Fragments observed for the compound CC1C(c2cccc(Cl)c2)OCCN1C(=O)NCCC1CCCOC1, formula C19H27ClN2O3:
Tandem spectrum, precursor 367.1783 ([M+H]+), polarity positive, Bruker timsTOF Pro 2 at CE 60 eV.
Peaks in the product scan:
Mass | Intensity
91.0539 | 65
103.0554 | 70
115.0551 | 999
116.0623 | 877
117.0577 | 89
125.0164 | 586
130.0652 | 81
132.0815 | 157
138.0110 | 77
139.0320 | 83
141.0704 | 73
142.0783 | 156
144.0817 | 126
151.0320 | 259
153.0338 | 69
166.0428 | 203
167.0505 | 244
168.0584 | 319
194.0748 | 62
212.0855 | 157
Collision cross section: 184.4
